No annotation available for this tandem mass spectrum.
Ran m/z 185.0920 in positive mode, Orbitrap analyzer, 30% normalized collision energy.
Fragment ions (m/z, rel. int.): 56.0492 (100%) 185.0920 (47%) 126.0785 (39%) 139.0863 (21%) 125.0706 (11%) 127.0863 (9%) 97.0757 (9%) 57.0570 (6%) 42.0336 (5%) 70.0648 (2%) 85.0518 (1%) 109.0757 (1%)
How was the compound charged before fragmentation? [M+H]+. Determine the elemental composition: C8H12N2O3. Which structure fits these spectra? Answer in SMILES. Cc1nn(C)c(C)c1OCC(=O)O.
